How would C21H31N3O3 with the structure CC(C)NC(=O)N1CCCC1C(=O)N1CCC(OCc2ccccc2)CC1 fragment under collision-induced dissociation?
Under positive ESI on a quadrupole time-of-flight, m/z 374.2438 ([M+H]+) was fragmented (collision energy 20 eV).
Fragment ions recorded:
289.192:100% [C17H25N2O2+]|183.113:27% [C9H15N2O2+]|155.119:24% [C8H15N2O+]|192.139:17% [C12H18NO+]|315.172:14% [C18H23N2O3+]|70.066:3% [C4H8N+]
Ion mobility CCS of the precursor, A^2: 196.7
